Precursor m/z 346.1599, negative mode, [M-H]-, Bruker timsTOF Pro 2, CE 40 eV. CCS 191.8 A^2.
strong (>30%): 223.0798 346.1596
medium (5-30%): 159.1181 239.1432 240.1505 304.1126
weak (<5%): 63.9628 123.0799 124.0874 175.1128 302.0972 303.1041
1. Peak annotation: 304.1126 C15H18N3O2S-; 303.1041 C15H17N3O2S-; 302.0972 C15H16N3O2S-; 223.0798 C12H15O2S-; 159.1181 C12H15-
2. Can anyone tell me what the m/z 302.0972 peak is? C15H16N3O2S-
3. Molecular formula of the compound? C18H25N3O2S
4. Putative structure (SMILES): CC(C)n1nccc1NS(=O)(=O)c1ccc(C2CCCCC2)cc1
